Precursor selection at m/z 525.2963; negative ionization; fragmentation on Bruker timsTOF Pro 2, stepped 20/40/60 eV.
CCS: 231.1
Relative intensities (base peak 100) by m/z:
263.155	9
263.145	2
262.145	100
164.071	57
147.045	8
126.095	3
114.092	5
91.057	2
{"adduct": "[2M-H]-", "formula": "C15H21NO3", "fragments": "262.145 C15H20NO3-; 164.071 C9H10NO2-; 147.045 C9H7O2-; 114.092 C6H12NO-", "smiles": "CC(C)CCC(=O)NC(Cc1ccccc1)C(=O)O"}
